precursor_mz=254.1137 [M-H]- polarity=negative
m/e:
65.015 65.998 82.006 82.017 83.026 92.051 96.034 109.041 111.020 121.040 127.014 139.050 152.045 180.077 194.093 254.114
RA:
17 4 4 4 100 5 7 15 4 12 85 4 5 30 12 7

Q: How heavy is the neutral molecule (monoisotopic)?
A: 255.1219
Q: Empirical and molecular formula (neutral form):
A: C11H17N3O4
Q: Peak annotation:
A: 194.093 C9H12N3O2-, 180.077 C8H10N3O2-, 92.051 C6H6N-, 83.026 C3H3N2O-, 65.015 C3HN2-
Q: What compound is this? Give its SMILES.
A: CC1(C)CN(C(=O)c2cc(=O)[nH][nH]2)CC(CO)O1
Q: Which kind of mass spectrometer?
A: Bruker timsTOF Pro 2
Q: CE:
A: 40 eV
Q: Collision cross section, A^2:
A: 160.3
